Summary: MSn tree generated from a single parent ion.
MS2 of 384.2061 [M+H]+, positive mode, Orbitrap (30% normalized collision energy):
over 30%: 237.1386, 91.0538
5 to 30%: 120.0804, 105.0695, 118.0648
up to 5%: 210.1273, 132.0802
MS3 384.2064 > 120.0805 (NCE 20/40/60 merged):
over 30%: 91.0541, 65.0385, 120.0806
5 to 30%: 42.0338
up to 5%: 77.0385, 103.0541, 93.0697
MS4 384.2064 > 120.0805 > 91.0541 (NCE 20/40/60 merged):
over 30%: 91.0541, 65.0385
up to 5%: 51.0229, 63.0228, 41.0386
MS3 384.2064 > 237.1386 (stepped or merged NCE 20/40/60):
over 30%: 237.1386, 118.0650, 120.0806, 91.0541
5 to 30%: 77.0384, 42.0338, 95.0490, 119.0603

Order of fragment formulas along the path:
C25H26N3O+ -(C17H16N2O)-> C8H10N+ -(CH3N)-> C7H7+
C25H26N3O+ -(C9H9NO)-> C16H17N2+
Formula	C25H25N3O
Smiles	CC(=NN1C(=O)CN(Cc2ccccc2)C1c1ccc(C)cc1)c1ccccc1
Name	1-benzyl-2-(4-methylphenyl)-3-[(1-phenylethylidene)amino]-4-imidazolidinone
